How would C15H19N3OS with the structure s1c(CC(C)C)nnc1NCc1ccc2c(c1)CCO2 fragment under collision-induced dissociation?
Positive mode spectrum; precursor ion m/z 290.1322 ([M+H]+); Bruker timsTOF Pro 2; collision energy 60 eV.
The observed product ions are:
<mz>77.039</mz><i>26</i> C6H5+
<mz>79.055</mz><i>25</i> C6H7+
<mz>103.055</mz><i>24</i> C8H7+
<mz>105.071</mz><i>38</i> C8H9+
<mz>115.055</mz><i>5</i> C9H7+
<mz>133.066</mz><i>100</i> C9H9O+
CCS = 171.3
